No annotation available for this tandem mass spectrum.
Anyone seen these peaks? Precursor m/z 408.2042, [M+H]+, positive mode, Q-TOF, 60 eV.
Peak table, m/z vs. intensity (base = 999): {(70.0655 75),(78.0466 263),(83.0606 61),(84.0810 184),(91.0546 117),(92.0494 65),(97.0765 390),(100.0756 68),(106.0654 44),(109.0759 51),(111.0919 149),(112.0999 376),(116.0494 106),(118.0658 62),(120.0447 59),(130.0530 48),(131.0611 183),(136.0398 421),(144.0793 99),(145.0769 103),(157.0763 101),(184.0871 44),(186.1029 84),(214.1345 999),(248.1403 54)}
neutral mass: 407.1957
formula: C22H25N5O3
rdbe: 13
smiles: Cc1ccc(-c2noc(C(C)N3CCN(Cc4ccccc4[N+](=O)[O-])CC3)n2)cc1
